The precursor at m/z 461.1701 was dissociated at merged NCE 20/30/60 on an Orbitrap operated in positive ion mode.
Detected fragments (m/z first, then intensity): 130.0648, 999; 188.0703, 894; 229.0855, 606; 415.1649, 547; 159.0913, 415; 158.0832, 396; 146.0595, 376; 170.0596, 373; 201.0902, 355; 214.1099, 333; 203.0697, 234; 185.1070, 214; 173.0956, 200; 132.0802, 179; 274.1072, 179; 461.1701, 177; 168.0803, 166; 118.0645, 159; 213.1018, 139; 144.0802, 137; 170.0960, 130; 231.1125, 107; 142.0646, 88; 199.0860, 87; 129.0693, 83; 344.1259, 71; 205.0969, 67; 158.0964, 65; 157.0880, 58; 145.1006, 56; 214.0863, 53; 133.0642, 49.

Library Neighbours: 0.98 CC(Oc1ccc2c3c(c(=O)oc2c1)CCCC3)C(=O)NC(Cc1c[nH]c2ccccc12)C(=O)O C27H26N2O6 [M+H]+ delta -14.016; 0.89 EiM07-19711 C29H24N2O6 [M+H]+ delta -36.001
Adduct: [M+H]+
Formula: C26H24N2O6
Diagnostic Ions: 159.0913 = tryptophan immonium; 130.0648 = indolylmethyl (quinolinium)
Class: Organic acids and derivatives / Carboxylic acids and derivatives
Groups: carboxylic acid, amide, benzene ring, indole
Smiles: O=C(O)C(Cc1c[nH]c2ccccc12)NC(=O)C(C)Oc1ccc2c3c(c(=O)oc2c1)CCC3
Name: EiM07-17155
